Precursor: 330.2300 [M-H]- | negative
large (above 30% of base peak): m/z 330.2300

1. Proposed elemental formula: C18H29N5O
2. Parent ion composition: C18H28N5O-
3. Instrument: Orbitrap ID-X
4. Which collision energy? 20% (normalized)
